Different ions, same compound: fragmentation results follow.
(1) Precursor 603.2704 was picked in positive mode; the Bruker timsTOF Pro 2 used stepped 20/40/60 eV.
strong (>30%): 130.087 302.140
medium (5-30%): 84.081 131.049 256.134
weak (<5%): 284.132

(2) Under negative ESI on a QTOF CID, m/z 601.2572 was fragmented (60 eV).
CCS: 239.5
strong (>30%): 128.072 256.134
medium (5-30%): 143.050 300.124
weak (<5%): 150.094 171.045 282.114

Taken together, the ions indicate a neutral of 301.1316 from 603.2704 as [2M+H]+; 301.1322 from 601.2572 as [2M-H]-.
formula: C17H19NO4
fragments: from the [2M+H]+ precursor, 302.140 C17H20NO4+; 256.134 C16H18NO2+; 131.049 C9H7O+; 130.087 C6H12NO2+; 84.081 C5H10N+
smiles: O=C(O)C1CCCCN1C(=O)CCc1cc2ccccc2o1
